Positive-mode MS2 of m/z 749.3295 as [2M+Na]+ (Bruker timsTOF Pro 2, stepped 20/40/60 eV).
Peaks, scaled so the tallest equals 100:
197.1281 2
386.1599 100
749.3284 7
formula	C20H21N5O2
groups	amide, benzene ring
smiles	Cc1nc(C(=O)Nc2ccc(C(N)=O)cc2)nn1-c1ccccc1C(C)C
